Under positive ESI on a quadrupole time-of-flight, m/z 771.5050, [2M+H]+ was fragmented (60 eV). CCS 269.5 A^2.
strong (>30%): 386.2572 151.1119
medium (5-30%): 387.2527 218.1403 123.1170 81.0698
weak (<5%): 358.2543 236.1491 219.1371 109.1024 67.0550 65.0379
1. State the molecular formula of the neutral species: C21H31N5O2
2. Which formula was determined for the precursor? C42H63N10O4+
3. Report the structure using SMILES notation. O=C(NC1(C2CCN(C(=O)C3(C4CCCCC4)CC3)CC2)CC1)c1c[nH]nn1
4. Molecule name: N-{1-[1-(1-cyclohexylcyclopropanecarbonyl)piperidin-4-yl]cyclopropyl}-1H-1,2,3-triazole-4-carboxamide
